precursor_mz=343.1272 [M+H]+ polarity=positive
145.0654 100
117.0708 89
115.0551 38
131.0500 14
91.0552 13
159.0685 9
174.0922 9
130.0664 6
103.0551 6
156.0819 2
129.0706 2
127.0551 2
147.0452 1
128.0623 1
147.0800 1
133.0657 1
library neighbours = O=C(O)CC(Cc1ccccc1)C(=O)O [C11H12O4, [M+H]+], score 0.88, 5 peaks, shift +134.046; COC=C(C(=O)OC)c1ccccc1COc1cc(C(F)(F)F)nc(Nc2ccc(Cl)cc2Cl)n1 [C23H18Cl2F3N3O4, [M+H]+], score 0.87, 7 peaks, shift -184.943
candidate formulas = C16H17F3N2O3 (+2.3 ppm), C24H16F2 (-6.1 ppm), C9H20F2N8S2 (-6.2 ppm), C15H19FN2O6 (-8.2 ppm); 76 CHNOPSFCl formulas within 10 ppm
formula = C16H17F3N2O3
rdbe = 8
smiles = CN(CC(F)(F)F)C(=O)CN1C(=O)c2ccccc2C(C)(C)C1=O
name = 2-(4,4-dimethyl-1,3-dioxo-1,2,3,4-tetrahydroisoquinolin-2-yl)-N-methyl-N-(2,2,2-trifluoroethyl)acetamide
instrument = Bruker timsTOF Pro 2
collision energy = 60 eV
ccs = 170.1
